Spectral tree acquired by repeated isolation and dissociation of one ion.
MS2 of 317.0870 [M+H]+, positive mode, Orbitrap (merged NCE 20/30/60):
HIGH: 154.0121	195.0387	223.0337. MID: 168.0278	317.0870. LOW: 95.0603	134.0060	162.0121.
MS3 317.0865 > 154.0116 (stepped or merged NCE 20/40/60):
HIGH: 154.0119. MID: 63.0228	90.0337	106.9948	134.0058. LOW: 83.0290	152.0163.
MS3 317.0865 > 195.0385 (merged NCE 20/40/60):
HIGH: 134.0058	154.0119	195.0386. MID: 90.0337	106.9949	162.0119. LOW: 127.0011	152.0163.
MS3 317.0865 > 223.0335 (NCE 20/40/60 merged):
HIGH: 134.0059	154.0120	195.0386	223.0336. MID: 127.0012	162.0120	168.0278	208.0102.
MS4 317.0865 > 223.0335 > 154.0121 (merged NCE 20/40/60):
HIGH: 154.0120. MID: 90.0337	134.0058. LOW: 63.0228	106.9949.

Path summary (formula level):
C15H14FN4OS+ -(C8H9N3O)-> C7H5FNS+
C15H14FN4OS+ -(C6H6N2O)-> C9H8FN2S+
C15H14FN4OS+ -(C5H6N2)-> C10H8FN2OS+ -(C3H3NO)-> C7H5FNS+
{"formula": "C15H13FN4OS", "smiles": "CN(CC(=O)Nc1cccnc1)c1nc2c(F)cccc2s1"}
